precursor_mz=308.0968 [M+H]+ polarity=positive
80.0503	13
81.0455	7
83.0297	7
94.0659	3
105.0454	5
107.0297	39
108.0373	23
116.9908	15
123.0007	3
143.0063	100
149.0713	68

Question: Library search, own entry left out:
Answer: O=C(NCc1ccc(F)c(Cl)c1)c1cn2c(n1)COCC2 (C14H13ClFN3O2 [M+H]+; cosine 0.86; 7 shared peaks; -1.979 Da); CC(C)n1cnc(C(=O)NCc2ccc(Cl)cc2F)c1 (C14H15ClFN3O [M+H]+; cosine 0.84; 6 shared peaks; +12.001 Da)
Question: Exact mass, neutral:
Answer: 307.0888
Question: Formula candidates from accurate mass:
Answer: C7H17Cl2F2N7 (+1.5 ppm), C15H15ClFN3O (+2.5 ppm), C10H15F2N5O2S (-6.3 ppm); 47 CHNOPSFCl formulas within 10 ppm
Question: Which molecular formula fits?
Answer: C15H15ClFN3O
Question: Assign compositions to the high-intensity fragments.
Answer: 149.0713 C8H9N2O+; 143.0063 C7H5ClF+; 108.0373 C7H5F+; 107.0297 C7H4F+
Question: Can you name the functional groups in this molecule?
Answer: amide; benzene ring; pyrazole; aryl fluoride; aryl chloride
Question: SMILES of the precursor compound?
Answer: Cn1nc(C(=O)NCc2ccc(F)c(Cl)c2)cc1C1CC1
Question: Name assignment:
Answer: N-[(3-chloro-4-fluorophenyl)methyl]-5-cyclopropyl-1-methyl-1H-pyrazole-3-carboxamide
Question: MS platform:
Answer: Bruker timsTOF Pro 2
Question: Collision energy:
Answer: 60 eV
Question: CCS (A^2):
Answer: 175.9
